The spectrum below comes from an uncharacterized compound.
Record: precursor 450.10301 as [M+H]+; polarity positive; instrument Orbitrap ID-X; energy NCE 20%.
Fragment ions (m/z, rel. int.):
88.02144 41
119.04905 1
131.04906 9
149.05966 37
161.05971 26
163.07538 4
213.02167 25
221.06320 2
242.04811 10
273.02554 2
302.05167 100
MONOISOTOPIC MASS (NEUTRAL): 449.0967. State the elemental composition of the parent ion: C21H24NO6S2+. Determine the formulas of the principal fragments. 302.05167 C12H16NO4S2+, 213.02167 C9H9O4S+, 161.05971 C10H9O2+, 149.05966 C9H9O2+, 88.02144 C3H6NS+. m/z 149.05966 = C9H9O2+. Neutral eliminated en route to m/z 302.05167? C9H8O2. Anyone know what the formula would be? C21H23NO6S2. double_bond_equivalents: 11. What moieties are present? sulfonamide, thioether, benzene ring. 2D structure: O=S(=O)(c1ccc2c(c1)OCCCO2)N1CCSC(c2ccc3c(c2)OCO3)CC1.
